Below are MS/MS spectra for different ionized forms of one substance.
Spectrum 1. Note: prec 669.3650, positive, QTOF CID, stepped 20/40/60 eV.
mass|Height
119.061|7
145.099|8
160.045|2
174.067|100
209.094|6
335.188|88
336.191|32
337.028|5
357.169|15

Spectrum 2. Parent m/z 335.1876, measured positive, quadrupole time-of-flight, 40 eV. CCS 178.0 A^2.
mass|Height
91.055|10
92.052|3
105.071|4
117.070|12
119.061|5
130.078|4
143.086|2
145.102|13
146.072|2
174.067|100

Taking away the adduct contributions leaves 334.1789 from 669.3650 as [2M+H]+; 334.1803 from 335.1876 as [M+H]+.
FORMULA: C20H22N4O
FRAGMENTS: from the [M+H]+ precursor, 174.067 C9H8N3O+; 145.102 C11H13+; 130.078 C10H10+; 117.070 C9H9+; 91.055 C7H7+
SMILES: Cn1ncc(C(=O)NCC2(Cc3ccccc3)CC2)c1-n1cccc1
NAME: N-[(1-benzylcyclopropyl)methyl]-1-methyl-5-(1H-pyrrol-1-yl)-1H-pyrazole-4-carboxamide
